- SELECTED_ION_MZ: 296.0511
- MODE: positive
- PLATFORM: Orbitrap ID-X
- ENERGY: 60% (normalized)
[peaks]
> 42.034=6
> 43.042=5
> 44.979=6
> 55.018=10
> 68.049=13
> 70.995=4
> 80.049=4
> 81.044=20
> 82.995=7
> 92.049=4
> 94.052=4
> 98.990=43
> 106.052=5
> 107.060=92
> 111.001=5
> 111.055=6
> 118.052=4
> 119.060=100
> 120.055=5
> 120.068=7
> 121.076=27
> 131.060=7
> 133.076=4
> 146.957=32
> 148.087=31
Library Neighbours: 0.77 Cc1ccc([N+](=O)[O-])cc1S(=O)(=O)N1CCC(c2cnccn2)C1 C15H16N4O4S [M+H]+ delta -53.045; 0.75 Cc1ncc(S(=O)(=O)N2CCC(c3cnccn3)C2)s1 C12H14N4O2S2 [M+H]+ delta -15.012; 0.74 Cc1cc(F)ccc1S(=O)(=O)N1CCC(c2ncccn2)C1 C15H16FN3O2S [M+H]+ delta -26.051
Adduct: [M+H]+
Neutral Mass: 295.0449
Formula: C12H13N3O2S2
Fragments: 146.957 C4H3O2S2+; 119.060 C7H7N2+; 107.060 C6H7N2+
Smiles: O=S(=O)(c1cccs1)N1CCC(c2cnccn2)C1
